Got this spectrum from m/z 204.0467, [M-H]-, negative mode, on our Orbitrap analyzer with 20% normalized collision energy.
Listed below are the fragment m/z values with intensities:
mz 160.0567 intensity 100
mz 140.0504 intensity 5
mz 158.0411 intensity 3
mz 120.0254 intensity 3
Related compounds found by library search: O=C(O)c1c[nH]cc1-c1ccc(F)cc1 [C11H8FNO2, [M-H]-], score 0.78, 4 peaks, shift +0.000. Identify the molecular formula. C11H8FNO2. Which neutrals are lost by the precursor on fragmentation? CO2 (carbon dioxide) to 160.0567. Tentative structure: N#Cc1cc(F)cc(C2(C(=O)O)CC2)c1.
